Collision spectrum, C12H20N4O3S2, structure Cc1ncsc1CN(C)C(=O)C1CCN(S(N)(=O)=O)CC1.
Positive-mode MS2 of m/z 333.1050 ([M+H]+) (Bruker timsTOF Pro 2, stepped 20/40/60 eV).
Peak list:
[82.066,4] (C5H8N+)|[84.082,8] (C5H10N+)|[85.012,9]|[100.023,3] (C4H6NS+)|[112.022,100] (C5H6NS+)|[112.077,8] (C6H10NO+)|[143.065,5] (C6H11N2S+)|[163.055,13] (C5H11N2O2S+)|[191.050,13] (C6H11N2O3S+)|[205.065,4] (C7H13N2O3S+)|[222.091,2] (C7H16N3O3S+)|[236.123,4] (C12H18N3S+)|[254.133,49] (C12H20N3OS+)|[316.080,8] (C12H18N3O3S2+)|[333.105,21] (C12H21N4O3S2+)
Collision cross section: 161.7
